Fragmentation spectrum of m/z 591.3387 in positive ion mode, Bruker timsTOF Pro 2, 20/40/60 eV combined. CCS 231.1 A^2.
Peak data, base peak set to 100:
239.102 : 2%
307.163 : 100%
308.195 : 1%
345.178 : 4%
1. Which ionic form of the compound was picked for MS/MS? [2M+Na]+
2. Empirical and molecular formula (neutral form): C14H24N2O4
3. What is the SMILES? CCC1(C(=O)N2CCOC(C(=O)NC)C2)CCOCC1
4. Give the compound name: 4-(4-ethyloxane-4-carbonyl)-N-methylmorpholine-2-carboxamide
